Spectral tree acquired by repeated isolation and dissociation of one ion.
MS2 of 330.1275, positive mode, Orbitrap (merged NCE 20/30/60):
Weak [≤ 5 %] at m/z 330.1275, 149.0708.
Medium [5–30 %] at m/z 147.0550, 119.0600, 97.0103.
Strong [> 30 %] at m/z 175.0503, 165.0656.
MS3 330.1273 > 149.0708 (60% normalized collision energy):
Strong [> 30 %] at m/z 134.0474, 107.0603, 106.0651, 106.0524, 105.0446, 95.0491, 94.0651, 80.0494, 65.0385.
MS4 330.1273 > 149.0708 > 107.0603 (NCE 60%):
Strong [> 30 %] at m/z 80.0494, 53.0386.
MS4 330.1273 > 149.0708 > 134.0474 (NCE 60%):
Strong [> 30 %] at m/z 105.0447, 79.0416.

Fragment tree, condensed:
C17H20N3O2S+ -(C9H11NOS)-> C8H9N2O+ -(C2H2O)-> C6H7N2+
C17H20N3O2S+ -(C9H11NOS)-> C8H9N2O+ -(CH3)-> C7H6N2O+
What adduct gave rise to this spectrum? [M+H]+. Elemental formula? C17H19N3O2S. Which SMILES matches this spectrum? CC(CNC(=O)c1ccc2[nH]c(=O)n(C)c2c1)Cc1cccs1.
